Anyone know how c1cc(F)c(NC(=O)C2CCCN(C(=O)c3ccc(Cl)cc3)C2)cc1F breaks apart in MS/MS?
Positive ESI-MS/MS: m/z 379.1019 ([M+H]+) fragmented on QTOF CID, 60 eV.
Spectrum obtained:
74.0153	4
75.0229	10
111.0000	100
138.9952	79
